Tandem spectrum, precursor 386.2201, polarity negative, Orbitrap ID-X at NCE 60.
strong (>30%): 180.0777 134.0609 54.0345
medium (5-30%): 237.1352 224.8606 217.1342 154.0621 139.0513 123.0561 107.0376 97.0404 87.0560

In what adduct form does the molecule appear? [M-H]-. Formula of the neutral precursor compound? C20H29N5O3. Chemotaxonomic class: Diazinanes / Piperazines. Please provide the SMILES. COc1ccccc1N1CCN(CCCNc2cc(=O)n(C)c(=O)n2C)CC1. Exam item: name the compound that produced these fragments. urapidil.
